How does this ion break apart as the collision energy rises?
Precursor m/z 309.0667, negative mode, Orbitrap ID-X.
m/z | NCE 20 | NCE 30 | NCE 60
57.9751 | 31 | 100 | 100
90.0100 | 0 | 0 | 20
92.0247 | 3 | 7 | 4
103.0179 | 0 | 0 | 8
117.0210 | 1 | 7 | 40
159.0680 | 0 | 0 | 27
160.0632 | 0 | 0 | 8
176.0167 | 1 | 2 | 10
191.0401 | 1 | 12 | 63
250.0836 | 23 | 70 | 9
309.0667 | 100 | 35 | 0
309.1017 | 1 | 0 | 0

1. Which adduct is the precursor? [M-H]-
2. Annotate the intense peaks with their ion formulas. 191.0401 C8H7N4S-, 176.0167 C7H4N4S-, 159.0680 C8H7N4-, 117.0210 C5HN4-, 90.0100 C4N3-
3. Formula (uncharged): C13H10N8S
4. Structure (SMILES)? c1cnccc1-c1nnc(Sc2ncc(C#N)c(N)n2)n1C
